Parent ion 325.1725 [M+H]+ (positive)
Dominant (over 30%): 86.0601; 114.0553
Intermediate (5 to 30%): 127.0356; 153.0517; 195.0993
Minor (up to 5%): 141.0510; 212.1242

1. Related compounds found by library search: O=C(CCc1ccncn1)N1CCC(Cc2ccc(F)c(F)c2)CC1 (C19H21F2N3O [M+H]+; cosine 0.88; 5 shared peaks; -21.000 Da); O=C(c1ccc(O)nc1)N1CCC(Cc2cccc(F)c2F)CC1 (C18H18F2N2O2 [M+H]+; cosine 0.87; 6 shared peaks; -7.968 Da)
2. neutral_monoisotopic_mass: 324.1649
3. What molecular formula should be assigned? C17H22F2N2O2
4. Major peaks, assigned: 127.0356 C7H5F2+, 114.0553 C5H8NO2+, 86.0601 C4H8NO+
5. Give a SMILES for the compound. CC(=O)N(C)CC(=O)NCC1(c2c(F)cccc2F)CCCC1
6. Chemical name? N-{[1-(2,6-difluorophenyl)cyclopentyl]methyl}-2-(N-methylacetamido)acetamide
7. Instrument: Bruker timsTOF Pro 2
8. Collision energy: 40 eV
9. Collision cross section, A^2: 170.9
